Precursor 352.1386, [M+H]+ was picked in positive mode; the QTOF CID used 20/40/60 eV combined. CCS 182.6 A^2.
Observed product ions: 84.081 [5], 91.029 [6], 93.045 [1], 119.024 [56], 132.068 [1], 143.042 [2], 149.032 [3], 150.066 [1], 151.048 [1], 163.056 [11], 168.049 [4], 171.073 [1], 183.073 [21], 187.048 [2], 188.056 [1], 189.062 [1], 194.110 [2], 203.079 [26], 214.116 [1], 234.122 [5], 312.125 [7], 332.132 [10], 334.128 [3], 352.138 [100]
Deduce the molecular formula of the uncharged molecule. C16H16F3N5O
Identify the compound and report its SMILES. CN(CC1CCc2nc(C(F)(F)F)cn2C1)C(=O)c1c[nH]c(C#N)c1
